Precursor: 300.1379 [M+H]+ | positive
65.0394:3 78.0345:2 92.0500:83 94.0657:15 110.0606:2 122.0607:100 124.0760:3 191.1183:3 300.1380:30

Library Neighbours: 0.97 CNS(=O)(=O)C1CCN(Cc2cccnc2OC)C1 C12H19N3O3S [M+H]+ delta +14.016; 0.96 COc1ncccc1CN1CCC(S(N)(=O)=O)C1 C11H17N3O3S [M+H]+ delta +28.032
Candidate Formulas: C13H21N3O3S (+0.9 ppm), C13H19ClFN5 (-2.3 ppm), C15H22ClNO3 (+6.0 ppm); 32 CHNOPSFCl formulas within 10 ppm
Formula: C13H21N3O3S
Precursor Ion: C13H22N3O3S+
Fragments: 122.0607 C7H8NO+, 94.0657 C6H8N+, 92.0500 C6H6N+
Smiles: CCNS(=O)(=O)C1CCN(Cc2cccnc2OC)C1
Instrument: Bruker timsTOF Pro 2
Collision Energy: stepped 20/40/60 eV
Ccs: 166.6
